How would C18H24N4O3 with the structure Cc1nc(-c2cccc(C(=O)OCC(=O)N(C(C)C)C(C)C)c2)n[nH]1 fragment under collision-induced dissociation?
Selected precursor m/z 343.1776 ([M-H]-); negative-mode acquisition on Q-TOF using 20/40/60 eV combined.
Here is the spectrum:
above 30% of base peak: [158.0724 [C9H8N3-], 343.1789 [C18H23N4O3-]]
5-30%: [115.0305, 157.0646, 170.0729 [C10H8N3-], 202.0623 [C10H8N3O2-], 214.0631 [C11H8N3O2-]]
below 5%: [186.0674 [C10H8N3O-]]
